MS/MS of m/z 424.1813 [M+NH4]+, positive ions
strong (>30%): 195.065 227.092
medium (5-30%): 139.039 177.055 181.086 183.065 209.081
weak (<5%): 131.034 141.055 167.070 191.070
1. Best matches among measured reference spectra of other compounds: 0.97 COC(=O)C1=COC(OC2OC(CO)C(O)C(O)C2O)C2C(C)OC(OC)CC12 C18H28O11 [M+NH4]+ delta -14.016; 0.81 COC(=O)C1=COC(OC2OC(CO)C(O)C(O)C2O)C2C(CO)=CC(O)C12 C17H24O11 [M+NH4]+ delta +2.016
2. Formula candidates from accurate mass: C17H26O11 (-0.1 ppm), C18H31Cl2F3S (-0.2 ppm), C17H25F3N4S2 (+0.5 ppm), C14H26F4N4OS2 (-2.3 ppm); 76 CHNOPSFCl formulas within 5 ppm
3. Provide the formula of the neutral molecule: C17H26O11
4. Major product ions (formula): 227.092 C11H15O5+, 195.065 C10H11O4+, 183.065 C9H11O4+
5. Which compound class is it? Carbohydrates and carbohydrate conjugates
6. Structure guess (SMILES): COC(=O)C1=COC(OC2OC(CO)C(O)C(O)C2O)C2C(C)OC(O)CC12
7. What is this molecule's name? Morroniside
8. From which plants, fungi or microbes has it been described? Lonicera tatarica, Lonicera japonica, Cornus officinalis, Lonicera periclymenum and others
9. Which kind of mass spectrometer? Orbitrap ID-X
10. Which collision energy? merged NCE 15/20
